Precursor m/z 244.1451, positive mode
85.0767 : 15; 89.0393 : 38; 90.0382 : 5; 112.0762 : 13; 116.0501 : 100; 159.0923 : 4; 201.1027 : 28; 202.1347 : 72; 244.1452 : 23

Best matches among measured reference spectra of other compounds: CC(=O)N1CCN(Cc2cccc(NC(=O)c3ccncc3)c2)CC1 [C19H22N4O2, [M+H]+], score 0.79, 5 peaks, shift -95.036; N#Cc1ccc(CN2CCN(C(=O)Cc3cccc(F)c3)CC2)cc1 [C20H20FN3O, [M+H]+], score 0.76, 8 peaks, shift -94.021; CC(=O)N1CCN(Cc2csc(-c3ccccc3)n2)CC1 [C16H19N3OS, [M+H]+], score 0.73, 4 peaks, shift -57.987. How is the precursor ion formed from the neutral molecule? [M+H]+. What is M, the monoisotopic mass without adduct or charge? 243.1372. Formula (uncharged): C14H17N3O. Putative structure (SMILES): CC(=O)N1CCN(Cc2cccc(C#N)c2)CC1. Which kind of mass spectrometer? Bruker timsTOF Pro 2. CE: stepped 20/40/60 eV. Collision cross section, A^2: 166.2.
